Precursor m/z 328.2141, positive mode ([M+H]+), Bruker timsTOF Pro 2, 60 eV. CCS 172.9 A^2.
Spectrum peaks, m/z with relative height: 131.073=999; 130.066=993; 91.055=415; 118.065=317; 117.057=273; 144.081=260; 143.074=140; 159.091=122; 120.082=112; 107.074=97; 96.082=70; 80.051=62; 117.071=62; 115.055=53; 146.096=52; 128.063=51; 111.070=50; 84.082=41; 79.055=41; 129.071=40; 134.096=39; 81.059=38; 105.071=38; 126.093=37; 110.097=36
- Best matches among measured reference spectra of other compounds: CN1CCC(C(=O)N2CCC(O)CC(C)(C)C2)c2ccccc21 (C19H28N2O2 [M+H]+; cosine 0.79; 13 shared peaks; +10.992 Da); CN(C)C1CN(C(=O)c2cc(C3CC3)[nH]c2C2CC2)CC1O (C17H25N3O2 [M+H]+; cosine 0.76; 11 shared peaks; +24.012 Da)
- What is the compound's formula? C18H25N5O
- Can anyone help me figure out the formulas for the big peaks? 120.082 C8H10N+, 107.074 C7H9N+, 91.055 C7H7+
- Identify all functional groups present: secondary amine; tertiary amine; benzene ring; morpholine
- Proposed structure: Cc1ccccc1-n1cc(CNCC2CN(C3CC3)CCO2)nn1
